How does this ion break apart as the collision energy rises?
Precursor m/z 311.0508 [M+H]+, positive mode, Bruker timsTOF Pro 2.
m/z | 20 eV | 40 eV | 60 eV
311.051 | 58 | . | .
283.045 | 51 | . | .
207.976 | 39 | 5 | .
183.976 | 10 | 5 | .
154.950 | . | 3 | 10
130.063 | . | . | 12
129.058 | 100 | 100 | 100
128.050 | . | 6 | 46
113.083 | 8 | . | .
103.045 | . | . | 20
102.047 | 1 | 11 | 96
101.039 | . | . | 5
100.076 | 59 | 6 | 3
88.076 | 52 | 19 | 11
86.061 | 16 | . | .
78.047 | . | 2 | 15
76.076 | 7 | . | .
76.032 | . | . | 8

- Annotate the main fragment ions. 88.076 C4H10NO+; 86.061 C4H8NO+; 78.047 C6H6+
- Suggest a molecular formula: C12H15BrN4O
- SMILES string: CN(CCO)Cc1cn(-c2ccc(Br)cc2)nn1
